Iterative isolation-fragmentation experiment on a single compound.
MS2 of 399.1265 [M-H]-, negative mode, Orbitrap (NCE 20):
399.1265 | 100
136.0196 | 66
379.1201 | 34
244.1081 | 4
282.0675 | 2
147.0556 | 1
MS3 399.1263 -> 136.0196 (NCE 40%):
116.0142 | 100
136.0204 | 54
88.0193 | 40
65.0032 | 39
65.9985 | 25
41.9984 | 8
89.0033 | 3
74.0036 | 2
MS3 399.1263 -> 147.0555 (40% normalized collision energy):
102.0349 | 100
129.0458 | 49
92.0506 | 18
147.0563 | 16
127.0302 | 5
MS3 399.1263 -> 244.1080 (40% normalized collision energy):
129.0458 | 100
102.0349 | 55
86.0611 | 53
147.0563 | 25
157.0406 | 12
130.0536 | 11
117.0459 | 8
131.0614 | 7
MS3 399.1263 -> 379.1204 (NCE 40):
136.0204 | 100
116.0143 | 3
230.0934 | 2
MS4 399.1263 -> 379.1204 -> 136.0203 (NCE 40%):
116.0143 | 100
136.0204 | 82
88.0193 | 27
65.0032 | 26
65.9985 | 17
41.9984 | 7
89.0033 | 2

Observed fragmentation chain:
C20H17F2N4O3- -(C12H10F2N2O2)-> C8H7N2O-
C20H17F2N4O3- -(C7H3F2NO)-> C13H14N3O2-
C20H17F2N4O3- -(FH)-> C20H16FN4O3- -(C13H13N3O2)-> C7H3FNO-
{"formula": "C20H18F2N4O3", "smiles": "O=C(Cn1nc(C(=O)N2CCOCC2)c2ccccc21)Nc1ccc(F)cc1F", "name": "N-(2,4-DIFLUOROPHENYL)-2-[3-(MORPHOLINE-4-CARBONYL)-1H-INDAZOL-1-YL]ACETAMIDE"}
